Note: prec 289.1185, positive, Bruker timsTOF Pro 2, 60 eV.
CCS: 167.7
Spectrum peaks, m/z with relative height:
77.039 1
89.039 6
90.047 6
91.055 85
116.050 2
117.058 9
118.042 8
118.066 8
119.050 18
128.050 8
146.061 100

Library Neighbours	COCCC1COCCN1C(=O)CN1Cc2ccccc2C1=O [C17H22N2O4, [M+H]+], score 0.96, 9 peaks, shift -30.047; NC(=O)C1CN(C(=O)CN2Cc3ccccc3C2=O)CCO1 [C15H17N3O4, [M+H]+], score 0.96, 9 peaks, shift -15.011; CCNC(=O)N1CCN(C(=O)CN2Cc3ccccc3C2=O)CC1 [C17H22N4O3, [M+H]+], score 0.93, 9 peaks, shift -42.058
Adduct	[M+H]+
Formula	C15H16N2O4
Fragments	146.061 C9H8NO+; 128.050 C9H6N+; 119.050 C8H7O+; 118.066 C8H8N+; 118.042 C8H6O+; 117.058 C8H7N+; 91.055 C7H7+; 89.039 C7H5+
Diagnostic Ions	91.055 = benzyl/tropylium
Groups	carboxylic acid, amide, lactam, benzene ring
Smiles	O=C(CN1Cc2ccccc2C1=O)NC1CC(C(=O)O)C1
Name	(1s,3s)-3-[2-(1-oxo-2,3-dihydro-1H-isoindol-2-yl)acetamido]cyclobutane-1-carboxylic acid
